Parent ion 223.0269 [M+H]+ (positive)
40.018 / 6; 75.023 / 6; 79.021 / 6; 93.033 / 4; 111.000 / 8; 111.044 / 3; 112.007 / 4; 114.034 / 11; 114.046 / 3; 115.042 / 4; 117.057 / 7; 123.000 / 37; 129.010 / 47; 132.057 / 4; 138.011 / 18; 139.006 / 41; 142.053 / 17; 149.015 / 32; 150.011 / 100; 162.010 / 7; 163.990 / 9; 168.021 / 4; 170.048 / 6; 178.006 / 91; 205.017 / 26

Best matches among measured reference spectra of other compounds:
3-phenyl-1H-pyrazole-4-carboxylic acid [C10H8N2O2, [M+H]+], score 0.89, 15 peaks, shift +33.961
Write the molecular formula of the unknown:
C10H7ClN2O2
Please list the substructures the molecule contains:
carboxylic acid; benzene ring; pyrazole; aryl chloride
Q: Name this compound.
5-(3-chlorophenyl)-1H-pyrazole-4-carboxylic acid
Connectivity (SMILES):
c1(-c2[nH]ncc2C(=O)O)cccc(Cl)c1
MS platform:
Orbitrap ID-X
Collision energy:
NCE 60
